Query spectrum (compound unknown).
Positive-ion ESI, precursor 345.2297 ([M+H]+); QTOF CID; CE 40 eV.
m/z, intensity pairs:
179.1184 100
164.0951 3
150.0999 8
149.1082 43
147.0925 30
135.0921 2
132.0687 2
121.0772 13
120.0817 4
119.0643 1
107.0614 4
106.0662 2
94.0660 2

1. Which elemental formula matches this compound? C19H28N4O2
2. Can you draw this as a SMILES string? COCCn1ncc2c1C(NC(=O)c1cc(CC(C)C)c[nH]1)CCC2
